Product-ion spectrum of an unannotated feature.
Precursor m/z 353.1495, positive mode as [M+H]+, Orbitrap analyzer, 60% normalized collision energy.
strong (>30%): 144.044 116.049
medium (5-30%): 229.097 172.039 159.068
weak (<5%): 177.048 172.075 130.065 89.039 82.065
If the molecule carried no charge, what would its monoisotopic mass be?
352.1423
Precursor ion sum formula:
C20H21N2O4+
Which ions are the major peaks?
229.097 C13H13N2O2+, 172.039 C10H6NO2+, 159.068 C10H9NO+, 144.044 C9H6NO+, 116.049 C8H6N+
How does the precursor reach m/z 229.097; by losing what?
C7H8O2
What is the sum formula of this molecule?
C20H20N2O4
SMILES:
COc1ccccc1OCCN(C)C(=O)c1cc(=O)[nH]c2ccccc12
